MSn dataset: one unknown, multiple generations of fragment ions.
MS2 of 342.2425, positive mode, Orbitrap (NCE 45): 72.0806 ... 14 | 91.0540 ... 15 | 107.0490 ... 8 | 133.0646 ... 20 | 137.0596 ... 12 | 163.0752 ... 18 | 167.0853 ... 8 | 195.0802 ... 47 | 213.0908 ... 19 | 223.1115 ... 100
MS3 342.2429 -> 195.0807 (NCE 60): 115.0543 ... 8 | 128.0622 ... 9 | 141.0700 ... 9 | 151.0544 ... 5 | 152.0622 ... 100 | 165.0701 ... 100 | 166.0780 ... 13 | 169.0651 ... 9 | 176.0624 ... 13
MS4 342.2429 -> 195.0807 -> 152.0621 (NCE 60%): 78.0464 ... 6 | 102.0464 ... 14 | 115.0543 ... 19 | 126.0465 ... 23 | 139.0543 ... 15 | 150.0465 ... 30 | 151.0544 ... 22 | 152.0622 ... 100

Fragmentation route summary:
C22H32NO2+ -(C8H21NO)-> C14H11O+ -(C2H3O)-> C12H8+
1. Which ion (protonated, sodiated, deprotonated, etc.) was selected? [M+H]+
2. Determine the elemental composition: C22H31NO2
3. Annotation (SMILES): CC(C)N(CCC(c1ccccc1)c1cc(CO)ccc1O)C(C)C
4. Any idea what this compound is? Desfesoterodine
